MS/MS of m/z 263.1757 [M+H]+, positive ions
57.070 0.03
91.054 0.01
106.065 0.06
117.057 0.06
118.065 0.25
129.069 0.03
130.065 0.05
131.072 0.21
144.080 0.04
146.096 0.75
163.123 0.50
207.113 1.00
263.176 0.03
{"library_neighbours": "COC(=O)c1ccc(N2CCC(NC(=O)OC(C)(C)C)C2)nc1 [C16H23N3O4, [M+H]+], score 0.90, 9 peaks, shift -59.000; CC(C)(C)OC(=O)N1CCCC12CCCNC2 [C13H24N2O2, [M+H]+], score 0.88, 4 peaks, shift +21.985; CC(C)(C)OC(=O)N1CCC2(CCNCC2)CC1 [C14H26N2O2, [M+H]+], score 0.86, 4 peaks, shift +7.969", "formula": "C15H22N2O2", "fragments": "207.113 C11H15N2O2+; 163.123 C10H15N2+; 146.096 C10H12N+; 131.072 C9H9N+; 130.065 C9H8N+; 118.065 C8H8N+; 117.057 C8H7N+; 106.065 C7H8N+", "neutral_losses": "C4H8 (butene) to 207.113; C5H8O2 (a Boc group, as isobutene + CO2) to 163.123", "smiles": "C1(CNC(=O)OC(C)(C)C)CNc2ccccc2C1", "instrument": "Orbitrap ID-X", "collision_energy": "NCE 15/20/60 merged"}
